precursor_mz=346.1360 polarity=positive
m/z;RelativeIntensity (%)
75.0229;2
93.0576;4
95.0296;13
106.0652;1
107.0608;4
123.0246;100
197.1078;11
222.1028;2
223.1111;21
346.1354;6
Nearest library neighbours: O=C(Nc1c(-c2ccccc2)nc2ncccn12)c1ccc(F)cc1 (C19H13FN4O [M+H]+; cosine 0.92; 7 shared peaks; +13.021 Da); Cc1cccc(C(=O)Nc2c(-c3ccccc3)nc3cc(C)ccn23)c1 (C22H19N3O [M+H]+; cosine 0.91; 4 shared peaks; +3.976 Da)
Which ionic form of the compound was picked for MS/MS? [M+H]+
Neutral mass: 345.1277
Formula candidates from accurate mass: C12H25ClFN3O3S (-0.6 ppm), C12H27NO6S2 (+2.2 ppm), C21H16FN3O (+2.8 ppm), C13H20F5N3S (-3.1 ppm); 66 CHNOPSFCl formulas within 10 ppm
Formula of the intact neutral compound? C21H16FN3O
Groups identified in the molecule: amide; benzene ring; pyridine; imidazole; aryl fluoride
Inferred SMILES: Cc1cccn2c(NC(=O)c3ccc(F)cc3)c(-c3ccccc3)nc12
Instrument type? Bruker timsTOF Pro 2
Energy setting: 40 eV
CCS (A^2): 184.3
